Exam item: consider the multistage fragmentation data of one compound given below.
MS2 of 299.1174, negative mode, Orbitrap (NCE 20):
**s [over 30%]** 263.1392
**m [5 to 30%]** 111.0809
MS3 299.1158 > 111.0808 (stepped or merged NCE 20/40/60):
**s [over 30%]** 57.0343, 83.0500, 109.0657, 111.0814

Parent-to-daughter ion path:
C14H20ClN2O3- -(C7H9ClN2O2)-> C7H11O-
ADDUCT	[M+Cl]-
FORMULA	C14H20N2O3
CLASS	Benzenoids / Benzene and substituted derivatives
NAME	Vorinostat
SMILES	O=C(CCCCCCC(=O)Nc1ccccc1)NO
